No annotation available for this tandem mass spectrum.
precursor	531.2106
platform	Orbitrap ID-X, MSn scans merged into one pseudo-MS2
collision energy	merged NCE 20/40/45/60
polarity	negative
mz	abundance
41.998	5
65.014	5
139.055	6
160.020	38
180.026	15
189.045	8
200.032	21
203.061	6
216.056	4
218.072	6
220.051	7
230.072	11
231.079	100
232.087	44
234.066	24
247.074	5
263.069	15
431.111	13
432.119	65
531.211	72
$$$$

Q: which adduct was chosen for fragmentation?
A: [M-H]-
Q: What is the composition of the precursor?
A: C29H26F3N6O-
Q: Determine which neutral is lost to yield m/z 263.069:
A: C14H16N6
Q: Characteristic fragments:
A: 41.998 = cyanate
Q: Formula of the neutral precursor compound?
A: C29H27F3N6O
Q: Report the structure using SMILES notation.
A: Cc1ccc(C(=O)Nc2ccc(CN3CCN(C)CC3)c(C(F)(F)F)c2)cc1C#Cc1cnc2[nH]ncc2c1
